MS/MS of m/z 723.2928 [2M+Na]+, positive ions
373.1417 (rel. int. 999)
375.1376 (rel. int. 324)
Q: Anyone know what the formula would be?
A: C17H23ClN4O2
Q: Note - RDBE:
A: 8
Q: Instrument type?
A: Bruker timsTOF Pro 2
Q: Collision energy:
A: 20 eV
Q: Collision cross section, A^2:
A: 261.2
